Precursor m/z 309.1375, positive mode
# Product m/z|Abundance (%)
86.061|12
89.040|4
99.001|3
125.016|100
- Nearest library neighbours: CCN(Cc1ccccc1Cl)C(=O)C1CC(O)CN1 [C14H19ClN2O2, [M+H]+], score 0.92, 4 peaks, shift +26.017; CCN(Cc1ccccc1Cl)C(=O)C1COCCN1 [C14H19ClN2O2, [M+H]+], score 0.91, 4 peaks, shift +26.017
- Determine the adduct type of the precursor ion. [M+H]+
- Which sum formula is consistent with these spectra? C16H21ClN2O2
- Interpret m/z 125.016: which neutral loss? C9H16N2O2
- What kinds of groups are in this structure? amide; secondary amine; benzene ring; morpholine; aryl chloride
- SMILES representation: O=C(NC1(c2ccc(Cl)cc2)CCCC1)C1CNCCO1
- Which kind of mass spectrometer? Bruker timsTOF Pro 2
- Collision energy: 60 eV
